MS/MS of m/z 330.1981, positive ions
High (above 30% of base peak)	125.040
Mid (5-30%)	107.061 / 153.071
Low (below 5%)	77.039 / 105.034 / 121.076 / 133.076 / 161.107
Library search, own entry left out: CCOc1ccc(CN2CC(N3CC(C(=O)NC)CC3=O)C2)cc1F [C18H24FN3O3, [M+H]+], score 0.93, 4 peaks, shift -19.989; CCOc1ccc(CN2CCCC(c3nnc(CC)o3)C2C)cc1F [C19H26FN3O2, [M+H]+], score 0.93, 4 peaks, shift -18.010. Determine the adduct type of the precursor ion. [M+H]+. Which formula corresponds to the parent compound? C19H24FN3O. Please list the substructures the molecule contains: secondary amine; benzene ring; pyridine; piperidine; aryl fluoride. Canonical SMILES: CCOc1ccc(CNC2CCN(c3ccccn3)CC2)cc1F. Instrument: Bruker timsTOF Pro 2. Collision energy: 40 eV. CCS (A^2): 178.8.
